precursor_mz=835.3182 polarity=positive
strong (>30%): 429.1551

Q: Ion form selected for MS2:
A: [2M+Na]+
Q: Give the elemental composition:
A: C22H22N4O4
Q: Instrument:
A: Bruker timsTOF Pro 2
Q: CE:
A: stepped 20/40/60 eV
Q: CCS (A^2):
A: 270.4
